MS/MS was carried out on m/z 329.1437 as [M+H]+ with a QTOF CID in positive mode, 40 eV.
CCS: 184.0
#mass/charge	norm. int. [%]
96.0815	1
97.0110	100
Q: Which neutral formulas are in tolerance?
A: C14H21FN4O2S (-1.5 ppm), C17H20N4OS (+2.0 ppm), C12H15F3N8 (-2.3 ppm), C12H20F4N4S (+5.9 ppm), C15H30Cl2OS (-9.2 ppm); 49 CHNOPSFCl formulas within 10 ppm
Q: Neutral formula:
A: C17H20N4OS
Q: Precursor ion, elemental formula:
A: C17H21N4OS+
Q: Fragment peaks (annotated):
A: 97.0110 C5H5S+
Q: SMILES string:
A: N#Cc1c[nH]c(C(=O)NCC2CCN(Cc3cccs3)CC2)c1
